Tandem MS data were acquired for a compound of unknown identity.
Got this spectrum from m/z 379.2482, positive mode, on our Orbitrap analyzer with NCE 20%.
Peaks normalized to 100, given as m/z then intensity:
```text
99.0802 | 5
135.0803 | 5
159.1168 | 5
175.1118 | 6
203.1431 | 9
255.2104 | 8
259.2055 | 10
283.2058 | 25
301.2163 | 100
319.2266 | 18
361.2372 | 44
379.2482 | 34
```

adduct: [M+H]+
neutral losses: H2O (water) to 361.2372; C2H4O2 (acetic acid) to 319.2266
formula: C22H34O5
groups: carboxylic acid, ester, ketone
smiles: CC(=O)OCC1=CC(=O)CC2C1(C)CCC(C)C2(C)CCC(C)CC(=O)O
